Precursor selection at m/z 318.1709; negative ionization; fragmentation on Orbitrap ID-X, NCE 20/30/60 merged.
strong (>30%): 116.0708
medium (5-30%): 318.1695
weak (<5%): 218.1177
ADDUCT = [M-H]-
NEUTRAL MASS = 319.1784
FORMULA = C18H25NO4
PRECURSOR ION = C18H24NO4-
RDBE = 7
CLASS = Organic acids and derivatives / Carboxylic acids and derivatives
GROUPS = carboxylic acid; amide; benzene ring
SMILES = CC(C)C(NC(=O)Cc1ccc2c(c1)CCC(C)(C)O2)C(=O)O
